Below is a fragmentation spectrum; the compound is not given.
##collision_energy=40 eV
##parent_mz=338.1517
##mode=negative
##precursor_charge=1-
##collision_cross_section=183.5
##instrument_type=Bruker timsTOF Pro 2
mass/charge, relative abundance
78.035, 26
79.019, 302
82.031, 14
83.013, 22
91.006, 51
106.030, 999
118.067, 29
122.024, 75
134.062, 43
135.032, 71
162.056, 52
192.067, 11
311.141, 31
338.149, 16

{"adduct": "[M-H]-", "precursor_ion": "C19H20N3O3-", "fragments": "311.141 C18H19N2O3-; 162.056 C9H8NO2-; 135.032 C7H5NO2-; 134.062 C8H8NO-; 122.024 C6H4NO2-; 106.030 C6H4NO-; 91.006 C5HNO-; 79.019 C5H3O-", "neutral_losses": "CHN (hydrogen cyanide) to 311.141", "formula": "C19H21N3O3", "rdbe": "11", "smiles": "Cc1oc(C#N)cc1C(=O)NCC1CC(O)CN1Cc1ccccc1", "name": "N-[(1-benzyl-4-hydroxypyrrolidin-2-yl)methyl]-5-cyano-2-methylfuran-3-carboxamide"}
